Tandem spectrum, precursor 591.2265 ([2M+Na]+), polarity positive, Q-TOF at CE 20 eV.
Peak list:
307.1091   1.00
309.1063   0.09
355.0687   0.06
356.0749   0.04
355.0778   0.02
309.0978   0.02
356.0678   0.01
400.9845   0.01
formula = C13H20N2O3S
precursor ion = C26H40N4NaO6S2+
rdbe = 5
